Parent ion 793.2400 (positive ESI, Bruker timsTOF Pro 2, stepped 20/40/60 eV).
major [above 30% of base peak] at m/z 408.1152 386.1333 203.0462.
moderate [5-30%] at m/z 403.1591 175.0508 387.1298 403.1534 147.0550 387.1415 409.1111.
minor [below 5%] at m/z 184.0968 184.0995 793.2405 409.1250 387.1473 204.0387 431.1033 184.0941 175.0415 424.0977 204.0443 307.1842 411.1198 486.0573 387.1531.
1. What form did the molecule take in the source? [2M+Na]+
2. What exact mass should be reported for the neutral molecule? 385.1249
3. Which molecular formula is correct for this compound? C17H18F3N3O4
4. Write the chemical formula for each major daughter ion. 147.0550 C8H7N2O+
5. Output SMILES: CC1CN(C(=O)Cn2c(=O)c(=O)[nH]c3ccccc32)CC(CC(F)(F)F)O1
6. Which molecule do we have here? 1-{2-[2-methyl-6-(2,2,2-trifluoroethyl)morpholin-4-yl]-2-oxoethyl}-1,2,3,4-tetrahydroquinoxaline-2,3-dione
